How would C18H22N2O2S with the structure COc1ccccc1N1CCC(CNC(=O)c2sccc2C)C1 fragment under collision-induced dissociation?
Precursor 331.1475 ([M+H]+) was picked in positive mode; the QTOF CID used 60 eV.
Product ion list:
m/z  norm. int.  Annotation
172.076  27  C11H10NO+
127.002  51
125.006  999  C6H5OS+
121.052  63  C7H7NO+
120.045  105  C7H6NO+
97.011  164  C5H5S+
CCS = 175.4
